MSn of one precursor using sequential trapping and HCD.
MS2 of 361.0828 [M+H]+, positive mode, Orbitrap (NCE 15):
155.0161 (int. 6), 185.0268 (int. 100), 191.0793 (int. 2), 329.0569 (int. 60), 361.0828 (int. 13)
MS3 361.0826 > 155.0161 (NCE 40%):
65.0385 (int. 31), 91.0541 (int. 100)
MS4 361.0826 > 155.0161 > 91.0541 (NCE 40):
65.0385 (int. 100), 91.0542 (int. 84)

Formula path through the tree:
C15H16F3N2O3S+ -(C8H9F3N2O)-> C7H7O2S+ -(O2S)-> C7H7+
Q: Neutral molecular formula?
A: C15H15F3N2O3S
Q: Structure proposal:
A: COCc1ccccc1S(=O)(=O)NCc1cccc(C(F)(F)F)n1
